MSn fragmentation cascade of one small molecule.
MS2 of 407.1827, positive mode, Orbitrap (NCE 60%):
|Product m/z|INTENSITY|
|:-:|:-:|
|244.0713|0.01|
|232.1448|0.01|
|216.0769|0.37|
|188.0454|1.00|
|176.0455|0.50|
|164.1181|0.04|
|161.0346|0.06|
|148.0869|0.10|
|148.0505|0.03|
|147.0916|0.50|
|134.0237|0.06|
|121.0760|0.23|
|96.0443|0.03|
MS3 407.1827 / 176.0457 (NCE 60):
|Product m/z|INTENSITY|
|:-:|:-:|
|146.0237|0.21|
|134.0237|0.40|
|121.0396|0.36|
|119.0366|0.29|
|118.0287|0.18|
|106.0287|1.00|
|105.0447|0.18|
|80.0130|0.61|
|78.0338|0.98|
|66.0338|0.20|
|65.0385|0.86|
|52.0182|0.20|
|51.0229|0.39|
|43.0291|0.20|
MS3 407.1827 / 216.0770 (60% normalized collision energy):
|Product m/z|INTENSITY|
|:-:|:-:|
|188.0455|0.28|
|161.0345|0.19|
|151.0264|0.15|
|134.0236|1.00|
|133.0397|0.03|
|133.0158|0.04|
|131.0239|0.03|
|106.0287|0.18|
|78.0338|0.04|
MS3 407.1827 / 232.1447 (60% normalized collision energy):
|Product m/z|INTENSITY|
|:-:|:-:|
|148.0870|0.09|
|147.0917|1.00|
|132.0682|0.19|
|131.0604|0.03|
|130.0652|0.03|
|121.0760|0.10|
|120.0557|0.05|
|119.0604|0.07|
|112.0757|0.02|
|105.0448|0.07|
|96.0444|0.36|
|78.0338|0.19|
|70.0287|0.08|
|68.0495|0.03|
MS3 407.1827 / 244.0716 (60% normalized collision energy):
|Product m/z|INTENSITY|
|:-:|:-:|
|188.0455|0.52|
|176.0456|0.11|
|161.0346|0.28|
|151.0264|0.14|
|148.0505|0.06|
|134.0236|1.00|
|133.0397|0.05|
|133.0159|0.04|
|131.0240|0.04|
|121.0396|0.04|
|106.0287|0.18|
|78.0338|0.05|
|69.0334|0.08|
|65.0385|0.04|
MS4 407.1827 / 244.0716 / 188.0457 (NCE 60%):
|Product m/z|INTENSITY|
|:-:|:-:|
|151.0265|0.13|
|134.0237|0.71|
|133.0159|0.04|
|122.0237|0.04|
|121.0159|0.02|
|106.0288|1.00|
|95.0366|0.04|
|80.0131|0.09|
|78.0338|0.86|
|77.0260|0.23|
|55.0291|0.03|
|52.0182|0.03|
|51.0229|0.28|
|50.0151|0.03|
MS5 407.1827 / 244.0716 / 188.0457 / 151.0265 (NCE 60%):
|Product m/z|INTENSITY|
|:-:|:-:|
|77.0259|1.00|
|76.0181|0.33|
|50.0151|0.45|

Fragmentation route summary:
C21H23N6O3+, minus C13H17N3O gives C8H6N3O2+
C21H23N6O3+, minus C10H13N3O gives C11H10N3O2+
C21H23N6O3+, minus C8H5N3O2 gives C13H18N3O+
C21H23N6O3+, minus C9H13N3 gives C12H10N3O3+, minus C3H4O gives C9H6N3O2+
Ion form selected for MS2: [M+H]+. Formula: C21H22N6O3. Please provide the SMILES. O=C(CCCn1ncn2c(cc3occc32)c1=O)N1CCN(c2ccccn2)CC1. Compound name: 7-{4-OXO-4-[4-(2-PYRIDYL)PIPERAZINO]BUTYL}FURO[2',3':4,5]PYRROLO[1,2-D][1,2,4]TRIAZIN-8(7H)-ONE.
